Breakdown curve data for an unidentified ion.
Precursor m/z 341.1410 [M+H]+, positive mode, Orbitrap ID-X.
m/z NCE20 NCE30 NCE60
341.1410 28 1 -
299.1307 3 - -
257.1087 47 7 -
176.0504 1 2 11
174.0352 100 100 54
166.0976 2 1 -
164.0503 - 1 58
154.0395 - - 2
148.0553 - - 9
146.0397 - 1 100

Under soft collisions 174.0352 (C10H5FNO+) leads; under hard collisions 146.0397 (C9H5FN+) leads.
Interpreted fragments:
257.1087 C15H14FN2O+; 176.0504 C10H7FNO+; 174.0352 C10H5FNO+; 146.0397 C9H5FN+
What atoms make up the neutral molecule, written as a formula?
C18H17FN4O2
Proposed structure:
c1(F)ccc2ncc(C(=O)N3CCCCC3c3noc(C)n3)cc2c1
